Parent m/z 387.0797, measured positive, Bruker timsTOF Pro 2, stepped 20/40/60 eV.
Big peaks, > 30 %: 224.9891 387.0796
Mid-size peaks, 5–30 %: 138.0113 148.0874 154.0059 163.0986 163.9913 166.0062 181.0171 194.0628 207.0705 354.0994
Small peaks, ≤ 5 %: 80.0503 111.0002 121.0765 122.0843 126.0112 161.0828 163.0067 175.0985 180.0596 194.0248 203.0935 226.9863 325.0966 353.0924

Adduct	[M+H]+
Neutral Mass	386.0717
Precursor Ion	C17H16ClN6OS+
Fragments	224.9891 C9H6ClN2OS+, 207.0705 C9H11N4S+, 163.0986 C8H11N4+
Formula	C17H15ClN6OS
Rdbe	13
Groups	thioether, benzene ring, pyrimidine, aryl chloride
Smiles	c1(C)c(C)nc2nc(SCc3nc4ccc(Cl)cc4c(=O)[nH]3)nn2c1C
